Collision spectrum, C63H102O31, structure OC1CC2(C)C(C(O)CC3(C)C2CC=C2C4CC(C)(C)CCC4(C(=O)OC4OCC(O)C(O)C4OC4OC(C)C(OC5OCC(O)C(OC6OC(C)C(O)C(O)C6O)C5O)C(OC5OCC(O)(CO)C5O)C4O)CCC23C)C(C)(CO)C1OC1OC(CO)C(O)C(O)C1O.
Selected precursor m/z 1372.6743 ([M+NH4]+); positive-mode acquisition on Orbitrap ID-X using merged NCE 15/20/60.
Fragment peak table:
83.049:25[C5H7O+] 85.028:30[C4H5O2+] 97.028:26[C5H5O2+] 111.044:39[C6H7O2+] 243.086:28[C11H15O6+] 279.108:100[C11H19O8+] 293.124:44[C12H21O8+] 433.309:26 439.323:30 451.321:57 469.331:95
